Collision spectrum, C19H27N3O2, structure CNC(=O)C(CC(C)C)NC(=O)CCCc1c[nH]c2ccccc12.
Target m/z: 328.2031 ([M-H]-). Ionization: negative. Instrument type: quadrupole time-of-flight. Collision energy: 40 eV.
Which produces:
82.067(4) C5H8N-
116.050(12) C8H6N-
126.092(19) C7H12NO-
128.050(4) C9H6N-
130.067(3) C9H8N-
142.066(13) C10H8N-
143.119(100) C7H15N2O-
156.082(21) C11H10N-
166.066(6) C12H8N-
169.098(2) C8H13N2O2-
184.077(26) C12H10NO-
201.102(17) C12H13N2O-
269.166(5) C17H21N2O-
271.180(5) C17H23N2O-
328.201(4) C19H26N3O2-
